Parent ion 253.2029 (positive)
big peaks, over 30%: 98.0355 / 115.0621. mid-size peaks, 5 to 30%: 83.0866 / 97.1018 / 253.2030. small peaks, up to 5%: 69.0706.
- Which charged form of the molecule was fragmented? [M+H]+
- Formula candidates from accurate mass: C10H25FN4O2 (-2.1 ppm), C13H24N4O (+2.4 ppm)
- Neutral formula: C13H24N4O
- Formula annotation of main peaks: 115.0621 C3H7N4O+, 98.0355 C3H4N3O+, 97.1018 C7H13+, 83.0866 C6H11+
- Identify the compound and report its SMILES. CC(C)CCC1CCCC1NCc1nc(=O)[nH][nH]1
- Which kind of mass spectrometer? Bruker timsTOF Pro 2
- Which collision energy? 20/40/60 eV combined
- Collision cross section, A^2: 166.3
